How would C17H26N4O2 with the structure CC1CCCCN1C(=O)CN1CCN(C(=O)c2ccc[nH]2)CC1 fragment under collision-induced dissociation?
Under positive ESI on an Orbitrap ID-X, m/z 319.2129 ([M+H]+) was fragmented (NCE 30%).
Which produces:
226.1913		100
192.1130		82
99.0915		72
319.2125		4
252.1706		3
